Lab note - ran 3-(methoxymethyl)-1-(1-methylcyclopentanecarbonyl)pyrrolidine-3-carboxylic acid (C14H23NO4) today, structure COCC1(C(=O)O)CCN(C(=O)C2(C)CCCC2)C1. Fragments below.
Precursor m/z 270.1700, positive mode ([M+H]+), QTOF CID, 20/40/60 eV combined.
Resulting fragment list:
- 30-100%: 83.086 [C6H11+]
- 5-30%: 110.060 [C6H8NO+], 142.087 [C7H12NO2+], 160.097 [C7H14NO3+], 270.170 [C14H24NO4+]
- 0-5%: 111.080 [C7H11O+], 113.060 [C6H9O2+]
Collision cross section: 161.0
